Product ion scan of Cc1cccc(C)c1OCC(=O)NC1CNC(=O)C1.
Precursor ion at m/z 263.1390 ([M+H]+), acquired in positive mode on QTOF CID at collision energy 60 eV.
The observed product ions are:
M/Z, Int. %, annotation
84.0449, 100.0, C4H6NO+
105.0703, 14.6, C8H9+
79.0548, 11.7, C6H7+
103.0530, 6.5, C8H7+
77.0392, 5.1, C6H5+
107.0494, 2.2, C7H7O+
Ion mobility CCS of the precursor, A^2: 170.5
